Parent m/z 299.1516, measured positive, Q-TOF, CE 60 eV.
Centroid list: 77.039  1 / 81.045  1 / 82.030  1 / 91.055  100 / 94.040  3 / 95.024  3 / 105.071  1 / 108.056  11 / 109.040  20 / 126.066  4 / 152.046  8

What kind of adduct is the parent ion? [M+H]+. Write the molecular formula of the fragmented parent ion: C16H19N4O2+. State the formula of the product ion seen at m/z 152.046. C6H6N3O2+. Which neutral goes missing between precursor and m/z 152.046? C10H13N. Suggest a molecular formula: C16H18N4O2. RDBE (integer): 10. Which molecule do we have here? N-(2-methoxypyrimidin-4-yl)-3-methyl-2-phenylazetidine-1-carboxamide. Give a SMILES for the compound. c1cc(NC(=O)N2CC(C)C2c2ccccc2)nc(OC)n1.
